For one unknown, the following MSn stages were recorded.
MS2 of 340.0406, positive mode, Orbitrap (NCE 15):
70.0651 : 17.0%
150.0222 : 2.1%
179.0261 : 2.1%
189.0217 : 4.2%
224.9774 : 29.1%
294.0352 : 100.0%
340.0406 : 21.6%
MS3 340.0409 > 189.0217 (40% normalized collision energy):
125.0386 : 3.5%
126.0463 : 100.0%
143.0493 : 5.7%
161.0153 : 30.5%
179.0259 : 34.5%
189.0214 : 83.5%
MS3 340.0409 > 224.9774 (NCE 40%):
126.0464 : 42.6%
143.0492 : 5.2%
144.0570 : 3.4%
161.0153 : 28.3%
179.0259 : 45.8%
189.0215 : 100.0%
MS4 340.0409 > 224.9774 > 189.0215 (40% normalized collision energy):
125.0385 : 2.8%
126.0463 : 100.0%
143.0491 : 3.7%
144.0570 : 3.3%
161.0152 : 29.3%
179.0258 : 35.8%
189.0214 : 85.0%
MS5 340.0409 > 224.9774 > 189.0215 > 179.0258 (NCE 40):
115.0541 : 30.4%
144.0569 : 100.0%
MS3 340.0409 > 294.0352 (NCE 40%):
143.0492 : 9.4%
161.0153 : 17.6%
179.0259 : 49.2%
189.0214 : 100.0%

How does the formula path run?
C15H15ClNO4S+ -(C5H9NO2)-> C10H6ClO2S+
C15H15ClNO4S+ -(CH2O2)-> C14H13ClNO2S+
Adduct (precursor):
[M+H]+
Write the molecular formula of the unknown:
C15H14ClNO4S
Which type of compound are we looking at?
Benzenoids > Naphthalenes > Naphthalene sulfonic acids and derivatives
2D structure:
O=S(=O)(c1cccc2cccc(Cl)c12)N1CCCC1C(=O)O
Substance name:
1-[(8-chloro-1-naphthyl)sulfonyl]proline
